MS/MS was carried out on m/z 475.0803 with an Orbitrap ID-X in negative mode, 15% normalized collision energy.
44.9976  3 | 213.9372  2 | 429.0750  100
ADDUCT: [M+HCOO]-
FORMULA: C21H19FN2O3S2
GROUPS: amide, aniline nitrogen, sulfonamide, benzene ring, thiophene, aryl fluoride
SMILES: O=C(Cc1ccc(F)cc1)Nc1ccc2c(c1)N(S(=O)(=O)c1cccs1)CCC2
